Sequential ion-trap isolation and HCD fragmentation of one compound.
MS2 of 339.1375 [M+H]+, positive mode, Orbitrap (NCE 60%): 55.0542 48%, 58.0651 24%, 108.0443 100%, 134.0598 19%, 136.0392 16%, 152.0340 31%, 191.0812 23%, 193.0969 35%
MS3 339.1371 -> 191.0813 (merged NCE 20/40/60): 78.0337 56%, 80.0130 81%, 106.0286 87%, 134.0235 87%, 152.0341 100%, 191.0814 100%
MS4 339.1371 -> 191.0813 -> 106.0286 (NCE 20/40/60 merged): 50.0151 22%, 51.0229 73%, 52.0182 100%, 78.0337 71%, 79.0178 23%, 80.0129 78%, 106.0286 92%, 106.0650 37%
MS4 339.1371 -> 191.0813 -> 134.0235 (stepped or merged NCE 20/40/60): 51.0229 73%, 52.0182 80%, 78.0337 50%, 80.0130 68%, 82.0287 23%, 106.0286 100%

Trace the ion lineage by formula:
C16H23N2O4S+ -(C6H12O2S)-> C10H11N2O2+ -(C4H7NO)-> C6H4NO+
C16H23N2O4S+ -(C6H12O2S)-> C10H11N2O2+ -(C3H7N)-> C7H4NO2+
Q: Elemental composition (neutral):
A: C16H22N2O4S
Q: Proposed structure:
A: CN1CCOc2ccc(NS(=O)(=O)C3CCCCC3)cc2C1=O
